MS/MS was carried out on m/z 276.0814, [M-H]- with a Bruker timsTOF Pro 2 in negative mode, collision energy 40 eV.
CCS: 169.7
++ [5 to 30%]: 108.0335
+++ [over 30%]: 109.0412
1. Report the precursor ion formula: C13H14N3O2S-
2. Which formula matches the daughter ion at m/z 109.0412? C5H5N2O-
3. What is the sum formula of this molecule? C13H15N3O2S
4. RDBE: 8
5. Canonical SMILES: CC(C)c1nc(CC(=O)Nc2cnccc2O)cs1
